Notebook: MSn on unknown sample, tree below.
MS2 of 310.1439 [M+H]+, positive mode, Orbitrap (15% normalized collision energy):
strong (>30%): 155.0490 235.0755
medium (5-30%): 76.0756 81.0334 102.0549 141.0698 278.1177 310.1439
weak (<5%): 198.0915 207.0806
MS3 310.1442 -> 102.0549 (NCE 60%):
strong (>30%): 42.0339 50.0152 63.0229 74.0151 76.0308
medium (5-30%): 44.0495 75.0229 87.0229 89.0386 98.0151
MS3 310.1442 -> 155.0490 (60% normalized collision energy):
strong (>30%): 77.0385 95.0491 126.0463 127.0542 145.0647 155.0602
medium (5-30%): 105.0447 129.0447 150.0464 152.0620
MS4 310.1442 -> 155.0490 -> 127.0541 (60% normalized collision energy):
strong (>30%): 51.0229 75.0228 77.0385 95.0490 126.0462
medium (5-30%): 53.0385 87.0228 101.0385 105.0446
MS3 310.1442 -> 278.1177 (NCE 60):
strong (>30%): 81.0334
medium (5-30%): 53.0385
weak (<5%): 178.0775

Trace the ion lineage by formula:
C19H20NO3+ -(C15H12O)-> C4H8NO2+
C19H20NO3+ -(C8H13NO2)-> C11H7O+ -(CO)-> C10H7+
C19H20NO3+ -(CH4O)-> C18H16NO2+
Q: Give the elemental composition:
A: C19H19NO3
Q: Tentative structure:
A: COCCN(Cc1ccoc1)C(=O)c1cccc2ccccc12
